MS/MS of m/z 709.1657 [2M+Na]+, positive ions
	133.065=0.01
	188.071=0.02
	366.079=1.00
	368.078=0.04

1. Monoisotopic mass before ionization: 343.0878
2. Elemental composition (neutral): C18H17NO4S
3. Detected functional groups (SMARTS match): sulfone; methoxy; benzene ring
4. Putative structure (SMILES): COc1ccc(-c2nc(CS(=O)(=O)c3ccc(C)cc3)co2)cc1
5. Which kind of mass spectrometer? Bruker timsTOF Pro 2
6. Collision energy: 20/40/60 eV combined
7. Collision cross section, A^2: 253.3
